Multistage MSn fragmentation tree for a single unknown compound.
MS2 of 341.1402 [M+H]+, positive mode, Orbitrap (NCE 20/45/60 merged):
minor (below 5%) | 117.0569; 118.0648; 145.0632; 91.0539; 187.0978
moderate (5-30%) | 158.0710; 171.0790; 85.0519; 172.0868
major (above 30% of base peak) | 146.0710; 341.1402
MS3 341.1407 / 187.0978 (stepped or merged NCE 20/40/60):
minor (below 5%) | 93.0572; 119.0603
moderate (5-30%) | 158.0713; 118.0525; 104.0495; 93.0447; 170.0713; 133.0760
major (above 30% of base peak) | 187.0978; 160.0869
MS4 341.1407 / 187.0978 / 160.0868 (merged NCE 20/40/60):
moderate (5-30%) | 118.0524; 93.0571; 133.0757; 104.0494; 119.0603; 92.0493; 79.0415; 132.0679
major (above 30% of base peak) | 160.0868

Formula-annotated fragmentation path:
C18H18FN4O2+, minus C8H7FO2 gives C10H11N4+, minus CHN gives C9H10N3+
1. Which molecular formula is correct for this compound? C18H17FN4O2
2. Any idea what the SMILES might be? c1cc(F)ccc1OCC(=O)NCCn1cc(-c2ccncc2)cn1
